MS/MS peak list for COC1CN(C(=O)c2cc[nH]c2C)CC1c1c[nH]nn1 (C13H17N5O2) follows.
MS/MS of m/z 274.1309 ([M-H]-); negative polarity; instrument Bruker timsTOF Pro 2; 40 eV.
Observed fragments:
107.0514 ... 5
108.0567 ... 21
135.0677 ... 32
167.0942 ... 100
168.0931 ... 3
CCS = 170.1
